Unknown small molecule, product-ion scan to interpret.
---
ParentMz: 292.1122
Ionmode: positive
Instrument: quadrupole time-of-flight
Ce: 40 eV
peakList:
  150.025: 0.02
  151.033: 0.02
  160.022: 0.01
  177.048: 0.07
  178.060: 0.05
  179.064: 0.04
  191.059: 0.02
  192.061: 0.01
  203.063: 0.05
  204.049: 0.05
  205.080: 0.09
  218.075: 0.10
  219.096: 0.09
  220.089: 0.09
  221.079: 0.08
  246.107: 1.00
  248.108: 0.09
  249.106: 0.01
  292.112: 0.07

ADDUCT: [M+H]+
FRAGMENTS: 246.107 C13H16N3S+, 220.089 C11H14N3S+, 218.075 C11H12N3S+, 205.080 C11H13N2S+, 177.048 C9H9N2S+
NEUTRAL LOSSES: CH2O2 (formic acid (or H2O + CO)) to 246.107
FORMULA: C14H17N3O2S
RDBE: 8
SMILES: n1c(C)nc2sc3c(c2c1NC(C)C(=O)O)CCCC3
